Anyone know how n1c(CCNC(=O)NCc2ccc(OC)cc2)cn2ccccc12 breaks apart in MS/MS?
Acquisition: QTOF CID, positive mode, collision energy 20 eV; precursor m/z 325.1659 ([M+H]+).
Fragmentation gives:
tall (>30%): [188.083 [C10H10N3O+]]
medium (5-30%): [162.103 [C9H12N3+] / 325.167 [C18H21N4O2+] / 121.066 [C8H9O+]]
Ion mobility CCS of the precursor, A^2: 179.7
